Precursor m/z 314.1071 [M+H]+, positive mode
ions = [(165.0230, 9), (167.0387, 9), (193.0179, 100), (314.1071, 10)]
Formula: C15H15N5OS
Fragments: 193.0179 C7H5N4OS+; 167.0387 C6H7N4S+; 165.0230 C6H5N4S+
Smiles: Cc1cccc(C)c1NC(=O)CSc1ncnc2nc[nH]c12
Instrument: Orbitrap ID-X
Collision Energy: 20% (normalized)
